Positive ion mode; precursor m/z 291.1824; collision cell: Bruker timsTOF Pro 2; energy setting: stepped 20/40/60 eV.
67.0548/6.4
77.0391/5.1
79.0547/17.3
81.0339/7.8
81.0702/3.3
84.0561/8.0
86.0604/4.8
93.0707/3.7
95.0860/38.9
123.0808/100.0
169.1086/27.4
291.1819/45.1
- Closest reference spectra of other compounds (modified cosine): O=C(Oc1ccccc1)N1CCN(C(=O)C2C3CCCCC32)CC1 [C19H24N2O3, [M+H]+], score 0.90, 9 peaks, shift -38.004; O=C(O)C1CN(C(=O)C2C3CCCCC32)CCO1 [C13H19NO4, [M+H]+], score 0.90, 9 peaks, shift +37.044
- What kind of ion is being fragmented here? [M+H]+
- Enter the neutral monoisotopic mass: 290.1743
- Which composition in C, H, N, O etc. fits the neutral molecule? C15H22N4O2
- What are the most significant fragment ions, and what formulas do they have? 169.1086 C7H13N4O+, 123.0808 C8H11O+, 95.0860 C7H11+, 84.0561 C3H6N3+, 81.0339 C5H5O+, 79.0547 C6H7+, 77.0391 C6H5+, 67.0548 C5H7+
- Annotated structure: c1(C2COCCN2C(=O)C2C3CCCCC32)ncnn1C
